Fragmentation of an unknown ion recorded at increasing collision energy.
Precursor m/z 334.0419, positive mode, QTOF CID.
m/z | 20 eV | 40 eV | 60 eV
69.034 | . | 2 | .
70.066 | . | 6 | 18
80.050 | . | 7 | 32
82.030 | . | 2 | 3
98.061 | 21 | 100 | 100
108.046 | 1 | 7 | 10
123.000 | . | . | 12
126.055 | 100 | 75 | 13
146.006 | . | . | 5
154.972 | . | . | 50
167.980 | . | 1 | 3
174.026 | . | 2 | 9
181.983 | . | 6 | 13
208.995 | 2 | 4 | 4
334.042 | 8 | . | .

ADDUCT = [M+H]+
FRAGMENTS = 98.061 C5H8NO+, 80.050 C5H6N+, 70.066 C4H8N+
FORMULA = C15H12ClN3O2S
SMILES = O=C1CC(c2nc(-c3sc4ccccc4c3Cl)no2)CCN1
NAME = 4-[3-(3-chloro-1-benzothiophen-2-yl)-1,2,4-oxadiazol-5-yl]piperidin-2-one
